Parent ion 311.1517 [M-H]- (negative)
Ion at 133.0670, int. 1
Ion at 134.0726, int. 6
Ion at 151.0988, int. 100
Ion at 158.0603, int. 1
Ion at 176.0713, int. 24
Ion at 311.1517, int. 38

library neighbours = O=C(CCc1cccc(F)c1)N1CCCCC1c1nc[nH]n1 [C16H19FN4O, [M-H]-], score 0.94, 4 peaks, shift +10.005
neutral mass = 312.1586
formula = C17H20N4O2
precursor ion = C17H19N4O2-
fragments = 176.0713 C10H10NO2-, 151.0988 C7H11N4-, 134.0726 C7H8N3-
smiles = Cc1nc(C2CCCN2C(=O)C2COc3ccccc3C2)n[nH]1
instrument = Bruker timsTOF Pro 2
collision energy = 20 eV
ccs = 174.9
